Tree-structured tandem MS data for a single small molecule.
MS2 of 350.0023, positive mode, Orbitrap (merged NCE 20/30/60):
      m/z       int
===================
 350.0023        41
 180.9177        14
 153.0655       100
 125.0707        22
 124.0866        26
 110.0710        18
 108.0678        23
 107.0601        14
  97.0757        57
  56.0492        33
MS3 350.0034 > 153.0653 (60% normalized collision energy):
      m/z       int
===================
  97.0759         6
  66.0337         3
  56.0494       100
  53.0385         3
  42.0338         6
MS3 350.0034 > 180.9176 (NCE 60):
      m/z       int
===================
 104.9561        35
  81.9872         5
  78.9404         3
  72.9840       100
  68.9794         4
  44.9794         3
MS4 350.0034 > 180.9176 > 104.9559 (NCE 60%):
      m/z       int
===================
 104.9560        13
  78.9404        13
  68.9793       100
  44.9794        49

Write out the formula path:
C11H13ClN3O4S2+ -(C4H4ClNO2S2)-> C7H9N2O2+
C11H13ClN3O4S2+ -(C7H11N3O2)-> C4H2ClO2S2+
Q: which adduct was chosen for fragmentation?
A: [M+H]+
Q: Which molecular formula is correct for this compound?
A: C11H12ClN3O4S2
Q: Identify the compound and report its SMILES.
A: Cc1c(C(NS(=O)(=O)c2ccc(Cl)s2)C(=O)O)cnn1C
